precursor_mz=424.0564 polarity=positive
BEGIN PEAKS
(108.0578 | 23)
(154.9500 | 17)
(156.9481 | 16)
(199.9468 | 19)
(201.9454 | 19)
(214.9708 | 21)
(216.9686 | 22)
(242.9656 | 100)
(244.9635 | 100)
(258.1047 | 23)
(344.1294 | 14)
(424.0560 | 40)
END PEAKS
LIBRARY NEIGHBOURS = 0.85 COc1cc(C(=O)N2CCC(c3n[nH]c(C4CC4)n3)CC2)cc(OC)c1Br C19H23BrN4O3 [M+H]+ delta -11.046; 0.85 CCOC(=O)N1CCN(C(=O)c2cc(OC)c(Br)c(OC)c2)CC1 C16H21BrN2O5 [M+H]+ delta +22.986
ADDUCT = [M+H]+
NEUTRAL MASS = 423.0481
FORMULA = C19H19BrFNO4
FRAGMENTS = 344.1294 C19H19FNO4+; 242.9656 C9H8BrO3+; 199.9468 C7H5BrO2+
SMILES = COc1cc(C(=O)N2CCOC(c3ccc(F)cc3)C2)cc(OC)c1Br
INSTRUMENT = Bruker timsTOF Pro 2
COLLISION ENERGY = stepped 20/40/60 eV
CCS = 192.5
